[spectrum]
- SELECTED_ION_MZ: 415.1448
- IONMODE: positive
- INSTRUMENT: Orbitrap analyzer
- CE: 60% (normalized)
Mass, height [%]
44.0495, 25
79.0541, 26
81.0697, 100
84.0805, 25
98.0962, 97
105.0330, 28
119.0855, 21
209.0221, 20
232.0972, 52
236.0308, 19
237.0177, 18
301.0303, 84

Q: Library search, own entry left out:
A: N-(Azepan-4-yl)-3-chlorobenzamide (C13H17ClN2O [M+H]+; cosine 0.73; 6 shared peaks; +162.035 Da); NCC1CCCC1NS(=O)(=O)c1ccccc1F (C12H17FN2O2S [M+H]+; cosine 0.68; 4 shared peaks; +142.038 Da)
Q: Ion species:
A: [M+H]+
Q: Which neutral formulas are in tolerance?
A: C17H20F6N2O3 (-0.7 ppm), C20H20ClFN6O (+1.0 ppm), C13H28ClN6O3PS (+1.3 ppm), C11H21F6N6O2P (+1.8 ppm), C17H26ClF3N2O2S (+4.7 ppm); 91 CHNOPSFCl formulas within 5 ppm
Q: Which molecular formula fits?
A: C17H20F6N2O3
Q: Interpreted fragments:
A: 301.0303 C11H7F6O3+; 98.0962 C6H12N+; 81.0697 C6H9+
Q: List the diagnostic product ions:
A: 105.0330 = benzoyl; 84.0805 = tetrahydropyridinium (piperidine type)
Q: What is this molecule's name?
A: flecainide
Q: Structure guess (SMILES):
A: O=C(NCC1CCCCN1)c1cc(OCC(F)(F)F)ccc1OCC(F)(F)F
